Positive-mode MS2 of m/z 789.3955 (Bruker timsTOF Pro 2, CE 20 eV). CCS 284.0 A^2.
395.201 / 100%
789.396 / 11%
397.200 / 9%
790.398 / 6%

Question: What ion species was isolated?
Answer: [2M+H]+
Question: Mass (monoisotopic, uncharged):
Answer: 394.1926
Question: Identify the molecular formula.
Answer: C20H30N2O4S
